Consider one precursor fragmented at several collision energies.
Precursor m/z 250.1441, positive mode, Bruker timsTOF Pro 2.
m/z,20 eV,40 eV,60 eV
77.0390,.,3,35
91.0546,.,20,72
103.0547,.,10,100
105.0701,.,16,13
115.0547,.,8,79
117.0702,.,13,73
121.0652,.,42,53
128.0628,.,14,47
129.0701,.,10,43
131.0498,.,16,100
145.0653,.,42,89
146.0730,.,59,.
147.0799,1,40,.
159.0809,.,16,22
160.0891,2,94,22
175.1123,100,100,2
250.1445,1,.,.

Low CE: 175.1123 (C12H15O+) most intense. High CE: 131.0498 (C9H7O+) most intense.
Which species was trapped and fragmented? [M+H]+
Assigned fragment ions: 175.1123 C12H15O+; 160.0891 C11H12O+; 159.0809 C11H11O+; 147.0799 C10H11O+; 146.0730 C10H10O+; 145.0653 C10H9O+; 131.0498 C9H7O+; 129.0701 C10H9+
Which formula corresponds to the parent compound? C14H19NO3
Library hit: 2-hydroxy-N-[(6-methoxy-1,2,3,4-tetrahydronaphthalen-1-yl)methyl]acetamide
Structure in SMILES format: COc1ccc2c(c1)CCCC2CNC(=O)CO
